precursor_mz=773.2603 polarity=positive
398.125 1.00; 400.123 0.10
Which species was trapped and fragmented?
[2M+Na]+
MolecularFormula:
C19H22ClN3O3
Instrument:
Bruker timsTOF Pro 2
Collision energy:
20 eV
CCS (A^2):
261.4
